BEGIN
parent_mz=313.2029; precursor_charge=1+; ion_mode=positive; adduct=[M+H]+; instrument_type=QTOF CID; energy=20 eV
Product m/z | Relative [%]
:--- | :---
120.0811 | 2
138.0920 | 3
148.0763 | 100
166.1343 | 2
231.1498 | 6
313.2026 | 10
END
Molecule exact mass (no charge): 312.1950
Give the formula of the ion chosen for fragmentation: C18H25N4O+
What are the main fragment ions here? 231.1498 C14H19N2O+; 148.0763 C9H10NO+
m/z 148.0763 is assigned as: C9H10NO+
The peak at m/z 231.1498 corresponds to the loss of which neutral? C4H6N2
What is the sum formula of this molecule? C18H24N4O
Rings/DBs: 9
Proposed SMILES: Cc1cnn(CC2CCCN2C(=O)CCCc2ccccn2)c1
